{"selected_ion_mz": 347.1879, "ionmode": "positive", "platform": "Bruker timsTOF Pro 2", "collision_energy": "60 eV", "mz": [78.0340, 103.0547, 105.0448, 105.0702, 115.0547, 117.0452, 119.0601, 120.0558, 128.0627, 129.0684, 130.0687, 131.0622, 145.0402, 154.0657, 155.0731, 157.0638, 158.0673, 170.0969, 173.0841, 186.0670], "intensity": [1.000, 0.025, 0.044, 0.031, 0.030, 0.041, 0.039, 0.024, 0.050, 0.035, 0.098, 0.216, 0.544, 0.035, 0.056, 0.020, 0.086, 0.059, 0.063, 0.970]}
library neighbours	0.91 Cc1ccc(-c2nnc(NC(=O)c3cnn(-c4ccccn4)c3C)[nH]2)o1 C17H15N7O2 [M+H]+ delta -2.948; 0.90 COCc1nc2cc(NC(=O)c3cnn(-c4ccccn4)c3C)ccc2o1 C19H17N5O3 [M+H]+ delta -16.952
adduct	[M+H]+
formula	C21H22N4O
rdbe	13
name	6,8-dimethyl-2-[5-methyl-1-(pyridin-2-yl)-1H-pyrazole-4-carbonyl]-1,2,3,4-tetrahydroisoquinoline
smiles	Cc1cc(C)c2c(c1)CCN(C(=O)c1cnn(-c3ccccn3)c1C)C2
